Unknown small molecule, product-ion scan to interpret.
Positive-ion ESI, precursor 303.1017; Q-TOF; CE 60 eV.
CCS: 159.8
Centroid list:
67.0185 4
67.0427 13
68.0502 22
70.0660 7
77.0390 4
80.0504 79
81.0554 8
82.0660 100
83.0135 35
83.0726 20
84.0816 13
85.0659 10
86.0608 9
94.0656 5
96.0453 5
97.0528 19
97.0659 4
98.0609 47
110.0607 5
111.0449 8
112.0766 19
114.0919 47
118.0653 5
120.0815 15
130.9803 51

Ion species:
[M+H]+
Assign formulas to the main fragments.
130.9803 C4H3O3S+; 114.0919 C6H12NO+; 98.0609 C5H8NO+; 97.0528 C5H7NO+; 83.0135 C4H3O2+; 82.0660 C5H8N+; 80.0504 C5H6N+; 68.0502 C4H6N+
Provide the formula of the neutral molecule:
C12H18N2O5S
Unsaturation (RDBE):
5
Groups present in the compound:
amide; methoxy; sulfonamide; pyrrolidine; furan
What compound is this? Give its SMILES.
c1(S(=O)(=O)N2CCCC2(COC)C(=O)NC)ccoc1
Compound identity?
1-(furan-3-sulfonyl)-2-(methoxymethyl)-N-methylpyrrolidine-2-carboxamide
